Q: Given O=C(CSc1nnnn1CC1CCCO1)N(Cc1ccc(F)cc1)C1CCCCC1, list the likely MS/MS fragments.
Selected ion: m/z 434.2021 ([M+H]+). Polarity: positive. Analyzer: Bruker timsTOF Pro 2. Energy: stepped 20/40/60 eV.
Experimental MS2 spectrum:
mz,intensity,formula
83.029,4,
85.065,3,C5H9O+
109.045,100,C7H6F+
227.060,3,
238.107,2,C13H17FNS+
280.118,7,C15H19FNOS+
352.124,2,C15H19FN5O2S+
434.204,38,C21H29FN5O2S+
CCS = 203.4
